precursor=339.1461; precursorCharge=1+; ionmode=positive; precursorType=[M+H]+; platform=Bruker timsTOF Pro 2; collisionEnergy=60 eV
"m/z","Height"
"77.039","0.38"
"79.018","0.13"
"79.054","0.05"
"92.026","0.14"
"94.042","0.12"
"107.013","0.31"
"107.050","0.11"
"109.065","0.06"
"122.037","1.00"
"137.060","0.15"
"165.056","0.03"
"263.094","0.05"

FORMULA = C18H18N4O3
SMILES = COc1cc(OC)cc(C(=O)Nc2ccccc2-c2nncn2C)c1
